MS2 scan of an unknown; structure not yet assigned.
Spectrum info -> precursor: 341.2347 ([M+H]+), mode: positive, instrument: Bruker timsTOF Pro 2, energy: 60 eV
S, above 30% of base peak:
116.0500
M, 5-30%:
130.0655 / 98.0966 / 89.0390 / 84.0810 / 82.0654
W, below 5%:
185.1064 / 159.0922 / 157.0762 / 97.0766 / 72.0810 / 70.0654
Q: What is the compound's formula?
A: C20H28N4O
Q: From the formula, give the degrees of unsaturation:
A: 9
Q: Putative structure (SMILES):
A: N#Cc1ccc(CN2CCCN(CC(=O)N3CCCCC3)CC2)cc1
